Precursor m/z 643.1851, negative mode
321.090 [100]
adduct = [2M-H]-
neutral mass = 322.0965
formula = C15H15FN2O5
precursor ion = C30H29F2N4O10-
fragments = 321.090 C15H14FN2O5-
rdbe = 9
instrument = Bruker timsTOF Pro 2
collision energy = 20 eV
ccs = 223.3
